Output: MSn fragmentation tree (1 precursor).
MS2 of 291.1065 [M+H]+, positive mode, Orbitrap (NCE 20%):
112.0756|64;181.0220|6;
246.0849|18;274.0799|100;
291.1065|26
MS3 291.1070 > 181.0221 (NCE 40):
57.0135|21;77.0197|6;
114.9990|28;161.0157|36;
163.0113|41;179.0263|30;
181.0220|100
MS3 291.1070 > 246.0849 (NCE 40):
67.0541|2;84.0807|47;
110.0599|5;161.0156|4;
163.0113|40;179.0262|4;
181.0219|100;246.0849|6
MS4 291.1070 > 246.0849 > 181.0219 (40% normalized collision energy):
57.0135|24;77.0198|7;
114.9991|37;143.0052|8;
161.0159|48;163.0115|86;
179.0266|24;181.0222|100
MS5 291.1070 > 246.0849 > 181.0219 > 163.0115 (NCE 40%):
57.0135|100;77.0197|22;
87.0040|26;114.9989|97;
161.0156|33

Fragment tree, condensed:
C11H14F3N4O2+ -(CH3NO)-> C10H11F3N3O+ -(C2H8FN)-> C8H3F2N2O+ -(H2O)-> C8HF2N2+
Chemical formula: C11H13F3N4O2. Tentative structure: NC(=O)C1CCCN(C(=O)c2cc(C(F)(F)F)[nH]n2)C1.
